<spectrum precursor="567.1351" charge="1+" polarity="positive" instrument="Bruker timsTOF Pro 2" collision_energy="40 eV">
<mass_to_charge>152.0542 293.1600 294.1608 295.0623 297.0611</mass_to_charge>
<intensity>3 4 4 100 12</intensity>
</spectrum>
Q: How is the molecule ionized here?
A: [2M+Na]+
Q: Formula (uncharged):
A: C12H14ClFN2O2
Q: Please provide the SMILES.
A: c1c(OCC(=O)N2CCC(N)C2)ccc(F)c1Cl
